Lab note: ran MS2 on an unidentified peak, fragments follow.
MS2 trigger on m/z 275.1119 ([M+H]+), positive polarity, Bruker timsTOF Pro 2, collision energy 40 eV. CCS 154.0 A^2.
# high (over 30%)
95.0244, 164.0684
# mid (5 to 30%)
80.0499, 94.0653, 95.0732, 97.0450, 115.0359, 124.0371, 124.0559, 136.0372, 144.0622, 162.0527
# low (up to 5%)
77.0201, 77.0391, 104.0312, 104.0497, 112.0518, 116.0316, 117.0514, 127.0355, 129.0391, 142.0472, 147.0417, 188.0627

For [M+H]+ the neutral molecule weighs 275.1119 - 1.0073 = 274.1046.
Only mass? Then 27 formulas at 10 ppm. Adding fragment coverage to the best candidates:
C11H13F3N4O +1.7 ppm, 100%
C9H10N10O +2.6 ppm, 90%
C9H18N6S2 +4.3 ppm, 75%
C13H14N4O3 -7.2 ppm, 83%
C8H14N6O5 +7.5 ppm, 83%
A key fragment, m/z 124.0559, matches C7H7FN+ derived from C11H13F3N4O and has no counterpart in C9H10N10O.
C11H13F3N4O accounts for the largest share of fragment intensity and is selected (+1.7 ppm, RDBE 6).
Main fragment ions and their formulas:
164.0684 C7H9F3N+, loss of C4H5N3O
144.0622 C7H8F2N+, loss of C4H6FN3O
124.0559 C7H7FN+, loss of C4H7F2N3O
115.0359 C6H5F2+, loss of C5H9FN4O
95.0244 C4H3N2O+, loss of C7H11F3N2
94.0653 C6H8N+, loss of C5H6F3N3O
80.0499 C5H6N+, loss of C6H8F3N3O
Explained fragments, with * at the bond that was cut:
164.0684 *CC12CNCC1(C(F)(F)F)C2
95.0244 *C(=O)c1ccn[nH]1
94.0653 *CC12CNCC1(*)C2
80.0499 *C12CNCC1(*)C2
All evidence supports C11H13F3N4O with the connectivity O=C(NCC12CNCC1(C(F)(F)F)C2)c1ccn[nH]1.
A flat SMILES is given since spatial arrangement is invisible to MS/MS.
